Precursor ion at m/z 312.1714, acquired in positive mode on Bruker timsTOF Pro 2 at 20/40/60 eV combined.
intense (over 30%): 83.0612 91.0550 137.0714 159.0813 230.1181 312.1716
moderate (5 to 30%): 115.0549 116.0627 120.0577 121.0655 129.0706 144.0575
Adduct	[M+H]+
Formula	C18H21N3O2
Fragments	230.1181 C14H16NO2+, 159.0813 C11H11O+, 137.0714 C7H9N2O+, 121.0655 C8H9O+, 116.0627 C9H8+, 115.0549 C9H7+, 91.0550 C7H7+, 83.0612 C4H7N2+
Groups	amide, benzene ring, pyrazole, alkyne
Smiles	C#CCOc1ccc(CCNC(=O)CCn2cc(C)cn2)cc1
